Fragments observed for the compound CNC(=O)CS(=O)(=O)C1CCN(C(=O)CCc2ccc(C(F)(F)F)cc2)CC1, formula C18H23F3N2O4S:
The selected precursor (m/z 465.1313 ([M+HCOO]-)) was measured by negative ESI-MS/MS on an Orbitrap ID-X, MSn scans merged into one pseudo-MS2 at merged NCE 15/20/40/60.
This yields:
strong (>30%): 63.9623 72.0454 78.9858 93.9968 136.0073 419.1257
medium (5-30%): 41.0031 64.9702
weak (<5%): 56.0141 134.9996 342.0977 362.1040
